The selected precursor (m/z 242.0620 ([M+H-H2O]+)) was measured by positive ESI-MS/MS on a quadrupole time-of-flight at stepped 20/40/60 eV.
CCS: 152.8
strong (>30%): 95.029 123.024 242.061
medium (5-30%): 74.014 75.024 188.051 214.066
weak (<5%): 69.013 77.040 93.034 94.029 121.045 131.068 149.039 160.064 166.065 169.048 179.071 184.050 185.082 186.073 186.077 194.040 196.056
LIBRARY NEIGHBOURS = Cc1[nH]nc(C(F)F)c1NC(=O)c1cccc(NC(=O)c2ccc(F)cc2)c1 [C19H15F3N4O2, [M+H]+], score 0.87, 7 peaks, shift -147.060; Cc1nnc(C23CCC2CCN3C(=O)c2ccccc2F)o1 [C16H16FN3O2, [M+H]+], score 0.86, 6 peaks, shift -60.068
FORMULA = C14H10FNO3
PRECURSOR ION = C14H9FNO2+
FRAGMENTS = 214.066 C13H9FNO+; 123.024 C7H4FO+; 95.029 C6H4F+
NEUTRAL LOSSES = CO (carbon monoxide) to 214.066
GROUPS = carboxylic acid; amide; benzene ring; aryl fluoride
SMILES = O=C(O)c1cccc(NC(=O)c2ccc(F)cc2)c1
NAME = 3-(4-fluorobenzamido)benzoic acid
